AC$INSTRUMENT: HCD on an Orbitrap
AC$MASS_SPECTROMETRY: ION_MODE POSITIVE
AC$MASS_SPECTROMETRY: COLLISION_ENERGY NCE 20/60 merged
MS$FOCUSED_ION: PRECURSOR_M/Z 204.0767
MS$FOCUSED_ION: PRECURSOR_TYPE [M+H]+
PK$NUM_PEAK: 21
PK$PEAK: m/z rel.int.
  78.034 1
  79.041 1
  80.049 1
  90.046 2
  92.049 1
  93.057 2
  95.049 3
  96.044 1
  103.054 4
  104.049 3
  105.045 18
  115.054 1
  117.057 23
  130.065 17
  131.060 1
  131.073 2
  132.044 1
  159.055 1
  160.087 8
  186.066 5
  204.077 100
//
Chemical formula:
C10H9N3O2
Molecular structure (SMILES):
c1(-c2nn(C)cc2C(=O)O)ccncc1
Identity:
1-methyl-3-(pyridin-4-yl)-1H-pyrazole-4-carboxylic acid
